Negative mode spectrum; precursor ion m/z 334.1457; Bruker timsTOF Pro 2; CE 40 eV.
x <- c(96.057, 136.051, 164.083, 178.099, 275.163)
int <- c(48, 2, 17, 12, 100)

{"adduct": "[M-H]-", "neutral_mass": "335.1528", "formula": "C14H21N7OS", "smiles": "Cc1nc(C)n(CC2CCCCN2CC(=O)Nc2nncs2)n1"}
